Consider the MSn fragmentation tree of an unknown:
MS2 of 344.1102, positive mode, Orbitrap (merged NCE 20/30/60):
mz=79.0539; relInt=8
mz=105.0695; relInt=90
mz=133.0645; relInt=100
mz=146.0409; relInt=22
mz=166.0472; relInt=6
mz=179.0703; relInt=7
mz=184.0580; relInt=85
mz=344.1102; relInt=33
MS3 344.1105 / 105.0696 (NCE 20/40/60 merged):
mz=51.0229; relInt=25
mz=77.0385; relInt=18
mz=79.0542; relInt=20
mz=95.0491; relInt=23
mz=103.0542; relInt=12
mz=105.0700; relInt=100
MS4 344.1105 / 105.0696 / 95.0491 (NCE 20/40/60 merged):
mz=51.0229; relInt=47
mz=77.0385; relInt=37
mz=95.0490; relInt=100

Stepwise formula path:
C16H17F3NO4+, minus C8H8F3NO4 gives C8H9+
adduct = [M+H]+
formula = C16H16F3NO4
smiles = C1N(C(=O)C2COc3ccccc3C2)CCC1(C(=O)O)C(F)(F)F
